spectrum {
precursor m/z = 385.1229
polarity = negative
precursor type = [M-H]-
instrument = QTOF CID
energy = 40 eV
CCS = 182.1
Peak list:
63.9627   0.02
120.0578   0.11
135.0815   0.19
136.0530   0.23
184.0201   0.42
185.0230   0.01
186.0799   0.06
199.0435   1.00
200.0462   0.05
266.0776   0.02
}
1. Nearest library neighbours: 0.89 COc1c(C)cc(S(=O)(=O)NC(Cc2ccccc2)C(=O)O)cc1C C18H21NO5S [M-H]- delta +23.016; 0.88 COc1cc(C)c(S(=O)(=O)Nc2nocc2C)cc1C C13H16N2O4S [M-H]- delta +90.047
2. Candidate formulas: C20H22N2O4S (+0.4 ppm), C20H20ClFN4O (-2.0 ppm), C22H23ClO4 (+4.4 ppm), C17H21ClF2N4O2 (-5.0 ppm); 137 CHNOPSFCl formulas within 10 ppm
3. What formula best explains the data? C20H22N2O4S
4. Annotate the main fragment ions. 199.0435 C9H11O3S-; 135.0815 C9H11O-; 120.0578 C8H8O-
5. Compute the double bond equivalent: 11
6. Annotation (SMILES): c1(C)cc(S(=O)(=O)Nc2ccc3[nH]c(CC)cc(=O)c3c2)cc(C)c1OC
